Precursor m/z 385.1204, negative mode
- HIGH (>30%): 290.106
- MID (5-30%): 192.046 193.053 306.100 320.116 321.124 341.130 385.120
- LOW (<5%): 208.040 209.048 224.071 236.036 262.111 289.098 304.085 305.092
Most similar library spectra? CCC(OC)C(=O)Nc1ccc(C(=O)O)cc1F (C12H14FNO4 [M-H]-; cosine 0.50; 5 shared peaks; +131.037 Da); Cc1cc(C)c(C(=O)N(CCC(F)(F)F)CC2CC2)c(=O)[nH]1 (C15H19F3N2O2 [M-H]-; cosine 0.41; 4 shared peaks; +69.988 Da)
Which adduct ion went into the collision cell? [M-H]-
Neutral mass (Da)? 386.1278
Which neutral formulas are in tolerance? C20H19FN2O5 (-0.3 ppm), C22H23ClO4 (-2.1 ppm), C14H20FN6O4P (+2.4 ppm), C14H25F2N2O4PS (+9.3 ppm); 138 CHNOPSFCl formulas within 10 ppm
From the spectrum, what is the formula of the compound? C20H19FN2O5
Annotated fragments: 341.130 C19H18FN2O3-, 321.124 C19H17N2O3-, 320.116 C19H16N2O3-, 306.100 C18H14N2O3-, 289.098 C18H13N2O2-
What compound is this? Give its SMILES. COc1ccc(C(=O)N2CCCC2)cc1NC(=O)c1ccc(C(=O)O)cc1F
Name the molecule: 3-fluoro-4-{[2-methoxy-5-(pyrrolidine-1-carbonyl)phenyl]carbamoyl}benzoic acid
Which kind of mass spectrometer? Bruker timsTOF Pro 2
CE: stepped 20/40/60 eV
Collision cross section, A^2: 215.7
